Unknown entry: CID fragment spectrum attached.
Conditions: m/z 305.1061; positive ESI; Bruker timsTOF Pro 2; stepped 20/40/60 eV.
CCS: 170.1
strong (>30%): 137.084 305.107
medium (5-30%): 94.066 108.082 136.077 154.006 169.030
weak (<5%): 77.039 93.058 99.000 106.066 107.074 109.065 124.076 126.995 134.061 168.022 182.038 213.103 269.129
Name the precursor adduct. [M+H]+. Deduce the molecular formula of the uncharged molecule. C16H17ClN2O2. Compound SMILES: COc1cc(C)nc(CN2CCOc3c(Cl)cccc32)c1.
